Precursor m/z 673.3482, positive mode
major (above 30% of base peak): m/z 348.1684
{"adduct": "[2M+Na]+", "formula": "C19H23N3O2", "instrument": "Bruker timsTOF Pro 2", "collision_energy": "60 eV", "ccs": "269.4"}
